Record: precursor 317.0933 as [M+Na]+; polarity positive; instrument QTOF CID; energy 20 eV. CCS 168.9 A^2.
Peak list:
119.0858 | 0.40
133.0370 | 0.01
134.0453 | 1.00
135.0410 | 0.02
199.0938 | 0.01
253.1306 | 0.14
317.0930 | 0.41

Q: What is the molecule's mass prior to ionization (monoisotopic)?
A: 294.1038
Q: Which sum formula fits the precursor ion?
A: C14H18N2NaO3S+
Q: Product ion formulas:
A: 134.0453 C5H7N2NaO+; 119.0858 C9H11+
Q: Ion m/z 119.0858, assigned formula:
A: C9H11+
Q: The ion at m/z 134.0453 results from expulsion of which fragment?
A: C9H11O2S
Q: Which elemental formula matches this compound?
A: C14H18N2O3S
Q: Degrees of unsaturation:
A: 7
Q: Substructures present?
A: sulfone; benzene ring
Q: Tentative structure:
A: Cc1ccc(C)c(CS(=O)(=O)C(C)c2nnc(C)o2)c1
